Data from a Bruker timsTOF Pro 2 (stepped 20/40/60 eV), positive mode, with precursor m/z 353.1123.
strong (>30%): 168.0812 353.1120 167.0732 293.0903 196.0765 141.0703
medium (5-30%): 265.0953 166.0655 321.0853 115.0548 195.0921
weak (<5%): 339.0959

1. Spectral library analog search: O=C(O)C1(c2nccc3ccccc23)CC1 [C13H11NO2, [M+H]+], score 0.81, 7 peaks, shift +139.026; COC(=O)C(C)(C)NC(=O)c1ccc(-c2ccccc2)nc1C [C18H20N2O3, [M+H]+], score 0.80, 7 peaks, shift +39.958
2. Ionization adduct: [M+H]+
3. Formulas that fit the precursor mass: C9H20ClF3N6OS (-2.8 ppm), C17H15F3N2O3 (+4.4 ppm), C13H18F2N2O7 (-9.0 ppm), C11H21ClN6O3S (-9.7 ppm); 105 CHNOPSFCl formulas within 10 ppm
4. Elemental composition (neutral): C17H15F3N2O3
5. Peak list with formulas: 339.0959 C16H14F3N2O3+, 321.0853 C16H12F3N2O2+, 293.0903 C15H12F3N2O+, 265.0953 C14H12F3N2+, 195.0921 C13H11N2+
6. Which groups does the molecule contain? ester, amide, methoxy, benzene ring, pyridine, trifluoromethyl
7. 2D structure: COC(=O)c1cc(C(=O)NC(Cc2ccccc2)C(F)(F)F)ccn1
